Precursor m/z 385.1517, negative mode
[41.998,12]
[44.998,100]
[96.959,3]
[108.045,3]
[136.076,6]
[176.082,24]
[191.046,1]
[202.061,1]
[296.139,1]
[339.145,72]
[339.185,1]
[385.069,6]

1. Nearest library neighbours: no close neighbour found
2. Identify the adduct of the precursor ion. [M+HCOO]-
3. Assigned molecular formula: C18H20N4O3
4. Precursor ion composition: C19H21N4O5-
5. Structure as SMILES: CCOc1ccccc1NC(=O)NCc1ccc(-c2ccnn2C)o1
6. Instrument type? Orbitrap ID-X
7. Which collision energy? NCE 15
